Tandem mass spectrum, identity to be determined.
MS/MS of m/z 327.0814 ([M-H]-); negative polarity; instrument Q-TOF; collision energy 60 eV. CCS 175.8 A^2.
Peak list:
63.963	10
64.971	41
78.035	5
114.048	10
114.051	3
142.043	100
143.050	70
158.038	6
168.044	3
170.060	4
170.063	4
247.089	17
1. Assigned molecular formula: C17H16N2O3S
2. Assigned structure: COc1ccc(S(=O)(=O)NCc2cccnc2)c2ccccc12
3. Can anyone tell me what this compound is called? 4-methoxy-N-[(pyridin-3-yl)methyl]naphthalene-1-sulfonamide
